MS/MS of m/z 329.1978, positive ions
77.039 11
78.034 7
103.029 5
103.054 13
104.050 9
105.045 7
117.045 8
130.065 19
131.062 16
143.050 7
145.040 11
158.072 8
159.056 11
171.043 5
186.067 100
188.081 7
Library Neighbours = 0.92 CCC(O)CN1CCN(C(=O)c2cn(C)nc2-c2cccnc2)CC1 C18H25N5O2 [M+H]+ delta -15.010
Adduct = [M+H]+
Formula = C18H24N4O2
Rdbe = 9
Smiles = CCCOC1CCCN(C(=O)c2cn(C)nc2-c2cccnc2)C1
Instrument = Bruker timsTOF Pro 2
Collision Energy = 60 eV
Ccs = 180.6
